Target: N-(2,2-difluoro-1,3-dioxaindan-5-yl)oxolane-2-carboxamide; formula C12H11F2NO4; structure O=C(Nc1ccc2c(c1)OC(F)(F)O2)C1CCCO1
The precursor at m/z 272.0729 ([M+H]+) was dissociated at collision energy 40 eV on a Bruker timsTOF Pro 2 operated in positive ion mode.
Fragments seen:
30-100%: 71.0493
5-30%: 172.0214 184.0215
0-5%: 78.0342 80.0497 106.0282 106.0311 118.0271 132.0813 173.0193 174.0353
CCS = 156.9
